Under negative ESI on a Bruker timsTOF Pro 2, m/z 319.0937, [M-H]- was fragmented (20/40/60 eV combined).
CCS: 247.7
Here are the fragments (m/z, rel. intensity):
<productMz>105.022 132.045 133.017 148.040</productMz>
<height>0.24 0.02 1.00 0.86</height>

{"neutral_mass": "320.1008", "formula": "C15H16N2O6", "smiles": "c1(C#N)ccc(OCC(=O)N2CCOCC2C(=O)O)c(OC)c1"}
